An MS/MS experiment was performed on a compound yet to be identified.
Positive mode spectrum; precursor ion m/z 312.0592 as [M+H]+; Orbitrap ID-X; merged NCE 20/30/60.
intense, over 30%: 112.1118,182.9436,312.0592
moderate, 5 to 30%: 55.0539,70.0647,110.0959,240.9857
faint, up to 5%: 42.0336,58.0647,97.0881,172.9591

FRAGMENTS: 240.9857 C10H10BrO2+; 182.9436 C7H4BrO+; 112.1118 C7H14N+
FORMULA: C14H18BrNO2
RDBE: 6
NAME: 1-methyl-2-(1-pyrrolidinyl)ethyl 4-bromobenzoate
SMILES: CC(CN1CCCC1)OC(=O)c1ccc(Br)cc1
